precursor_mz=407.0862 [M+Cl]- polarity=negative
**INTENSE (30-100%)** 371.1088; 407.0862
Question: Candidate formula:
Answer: C16H19ClF2N4O2
Question: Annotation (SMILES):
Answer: Cn1c(CNC(=O)N2CCC(F)(F)C(CO)C2)nc2cccc(Cl)c21
Question: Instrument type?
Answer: Orbitrap ID-X
Question: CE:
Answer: NCE 15
